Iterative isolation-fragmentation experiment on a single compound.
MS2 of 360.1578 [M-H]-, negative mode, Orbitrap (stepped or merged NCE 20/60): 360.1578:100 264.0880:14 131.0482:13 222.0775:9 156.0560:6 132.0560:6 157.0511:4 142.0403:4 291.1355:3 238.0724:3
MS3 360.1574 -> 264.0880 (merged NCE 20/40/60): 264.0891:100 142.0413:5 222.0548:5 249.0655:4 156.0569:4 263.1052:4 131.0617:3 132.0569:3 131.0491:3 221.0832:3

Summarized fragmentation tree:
C19H18N7O- -(C5H8N2)-> C14H10N5O-
formula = C19H19N7O
smiles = CCn1cc(C2CC(=O)Nc3c2c(C)nn3-c2nc3ccccc3[nH]2)cn1
name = 1-(1H-1,3-BENZODIAZOL-2-YL)-4-(1-ETHYL-1H-PYRAZOL-4-YL)-3-METHYL-1H,4H,5H,6H,7H-PYRAZOLO[3,4-B]PYRIDIN-6-ONE
